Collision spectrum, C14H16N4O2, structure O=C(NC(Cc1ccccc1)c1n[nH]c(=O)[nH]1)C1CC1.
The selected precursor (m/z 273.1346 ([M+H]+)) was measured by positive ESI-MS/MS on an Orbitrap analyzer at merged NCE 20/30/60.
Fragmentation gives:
Ion m/z, RA [%], Ion
188.082, 100, C10H10N3O+
205.109, 70, C10H13N4O+
69.033, 60, C4H5O+
128.049, 20, C9H6N+
120.081, 18, C8H10N+
206.093, 18, 
103.054, 16, C8H7+
273.135, 16, C14H17N4O2+
146.060, 15, C9H8NO+
86.060, 15, C4H8NO+
145.076, 14, 
41.039, 11, C3H5+
